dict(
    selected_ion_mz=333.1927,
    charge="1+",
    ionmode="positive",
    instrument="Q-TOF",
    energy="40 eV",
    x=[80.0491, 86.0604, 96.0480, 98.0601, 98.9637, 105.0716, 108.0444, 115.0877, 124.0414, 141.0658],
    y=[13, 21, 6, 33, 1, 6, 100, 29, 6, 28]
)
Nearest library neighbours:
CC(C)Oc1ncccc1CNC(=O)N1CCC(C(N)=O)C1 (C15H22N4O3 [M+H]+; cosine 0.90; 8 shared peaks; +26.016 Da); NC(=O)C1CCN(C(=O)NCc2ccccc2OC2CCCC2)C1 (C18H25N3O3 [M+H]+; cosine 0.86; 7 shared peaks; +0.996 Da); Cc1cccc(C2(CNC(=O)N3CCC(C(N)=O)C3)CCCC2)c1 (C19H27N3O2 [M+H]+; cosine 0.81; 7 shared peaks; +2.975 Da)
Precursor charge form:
[M+H]+
Formula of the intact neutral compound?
C17H24N4O3
Assign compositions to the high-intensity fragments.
115.0877 C5H11N2O+, 108.0444 C6H6NO+, 98.0601 C5H8NO+
Groups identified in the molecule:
amide; urea; pyridine; pyrrolidine
What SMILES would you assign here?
NC(=O)C1CCN(C(=O)NCc2cccnc2OC2CCCC2)C1
